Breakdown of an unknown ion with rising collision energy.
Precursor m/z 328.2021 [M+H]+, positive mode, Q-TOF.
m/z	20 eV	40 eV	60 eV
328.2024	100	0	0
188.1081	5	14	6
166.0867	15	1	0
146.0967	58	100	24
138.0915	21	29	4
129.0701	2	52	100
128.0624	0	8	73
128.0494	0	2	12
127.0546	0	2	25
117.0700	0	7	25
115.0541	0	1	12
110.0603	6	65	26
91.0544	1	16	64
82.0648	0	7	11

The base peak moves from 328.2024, C19H26N3O2+, at the lowest energy to 129.0701, C10H9+, at the highest.
FRAGMENTS	188.1081 C12H14NO+; 166.0867 C9H12NO2+; 146.0967 C10H12N+; 138.0915 C8H12NO+; 129.0701 C10H9+; 128.0624 C10H8+; 128.0494 C9H6N+; 127.0546 C10H7+
FORMULA	C19H25N3O2
SMILES	C(C)c1noc(CC)c1CC(=O)N1CC(N)C(c2ccccc2)C1
